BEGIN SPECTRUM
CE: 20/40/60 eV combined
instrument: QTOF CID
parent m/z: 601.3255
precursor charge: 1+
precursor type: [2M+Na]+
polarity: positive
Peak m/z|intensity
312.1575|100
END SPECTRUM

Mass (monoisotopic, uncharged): 289.1678
From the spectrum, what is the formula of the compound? C17H23NO3
MS2 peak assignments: 312.1575 C17H23NNaO3+
